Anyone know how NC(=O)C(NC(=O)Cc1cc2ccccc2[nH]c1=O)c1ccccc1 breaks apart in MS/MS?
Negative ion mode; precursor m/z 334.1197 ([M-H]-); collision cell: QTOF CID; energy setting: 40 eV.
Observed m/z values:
strong (>30%): 158.0614
medium (5-30%): 184.0411 182.0497
weak (<5%): 130.0666 273.1038
Collision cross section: 181.2
